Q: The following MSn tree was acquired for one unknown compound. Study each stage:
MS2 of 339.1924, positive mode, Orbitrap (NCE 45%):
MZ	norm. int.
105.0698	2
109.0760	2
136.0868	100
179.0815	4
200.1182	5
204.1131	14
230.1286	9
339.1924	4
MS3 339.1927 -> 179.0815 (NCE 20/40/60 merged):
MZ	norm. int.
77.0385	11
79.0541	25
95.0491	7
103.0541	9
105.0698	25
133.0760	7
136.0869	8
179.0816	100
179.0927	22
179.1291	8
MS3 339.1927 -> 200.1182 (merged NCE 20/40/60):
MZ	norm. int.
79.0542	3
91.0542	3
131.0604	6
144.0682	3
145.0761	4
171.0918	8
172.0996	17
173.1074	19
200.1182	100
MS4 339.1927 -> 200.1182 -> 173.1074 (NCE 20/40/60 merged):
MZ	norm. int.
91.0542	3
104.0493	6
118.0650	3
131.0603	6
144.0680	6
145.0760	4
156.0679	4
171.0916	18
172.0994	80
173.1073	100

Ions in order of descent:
C18H23N6O+ -(C6H9N3O)-> C12H14N3+ -(CHN)-> C11H13N2+
Question: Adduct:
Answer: [M+H]+
Question: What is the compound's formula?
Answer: C18H22N6O
Question: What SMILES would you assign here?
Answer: Cc1cncnc1N1CCN(C(=O)c2cc3c(nn2)CCCC3)CC1
